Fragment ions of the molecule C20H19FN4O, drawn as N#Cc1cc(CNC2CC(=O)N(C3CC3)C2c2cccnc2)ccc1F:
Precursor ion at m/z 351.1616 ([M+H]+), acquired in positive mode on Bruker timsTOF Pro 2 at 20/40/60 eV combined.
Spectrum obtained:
STRONG [above 30% of base peak]: 134.0410, 351.1621 | MEDIUM [5-30%]: 92.0502, 93.0578, 94.0657, 132.0805, 149.1084, 203.0625, 309.1521 | WEAK [below 5%]: 107.0299, 252.0938
Ion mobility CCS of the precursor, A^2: 181.3
